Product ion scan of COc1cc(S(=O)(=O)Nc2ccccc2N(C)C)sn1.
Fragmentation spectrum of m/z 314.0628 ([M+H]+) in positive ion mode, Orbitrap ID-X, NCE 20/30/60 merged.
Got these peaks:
30-100%:
121.076 [C7H9N2+]	136.099 [C8H12N2+]
5-30%:
94.065 [C6H8N+]	106.065 [C7H8N+]	107.073 [C7H9N+]	314.063 [C12H16N3O3S2+]
0-5%:
118.065 [C8H8N+]	135.091 [C8H11N2+]
